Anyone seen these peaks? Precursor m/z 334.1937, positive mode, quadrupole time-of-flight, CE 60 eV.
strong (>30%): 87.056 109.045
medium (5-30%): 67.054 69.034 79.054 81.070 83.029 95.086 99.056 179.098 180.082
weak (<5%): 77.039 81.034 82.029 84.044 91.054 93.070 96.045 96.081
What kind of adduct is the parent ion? [M+H]+. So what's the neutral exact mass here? 333.1853. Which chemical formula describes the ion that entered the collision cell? C18H25FN3O2+. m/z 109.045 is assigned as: C7H6F+. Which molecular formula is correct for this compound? C18H24FN3O2. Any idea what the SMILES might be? CC1(C)C2CN(C(=O)NCCNC(=O)Cc3cccc(F)c3)CC21.
